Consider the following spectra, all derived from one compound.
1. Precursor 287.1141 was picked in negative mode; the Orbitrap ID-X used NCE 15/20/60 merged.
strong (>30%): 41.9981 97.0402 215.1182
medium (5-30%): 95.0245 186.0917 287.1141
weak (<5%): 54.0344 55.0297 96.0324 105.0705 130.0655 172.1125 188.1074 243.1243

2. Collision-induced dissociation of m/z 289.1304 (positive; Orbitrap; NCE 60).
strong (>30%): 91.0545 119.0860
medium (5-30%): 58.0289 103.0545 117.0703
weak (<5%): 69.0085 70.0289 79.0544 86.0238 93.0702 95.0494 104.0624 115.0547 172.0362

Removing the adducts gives 288.1214 from 287.1141 as [M-H]-, 288.1231 from 289.1304 as [M+H]+.
formula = C14H16N4O3
fragments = from the [M+H]+ precursor, 119.0860 C9H11+, 117.0703 C9H9+, 103.0545 C8H7+, 91.0545 C7H7+, 58.0289 C2H4NO+
smiles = OC(=O)Cn1cc(C(=O)NCc2c(C)cccc2C)nn1
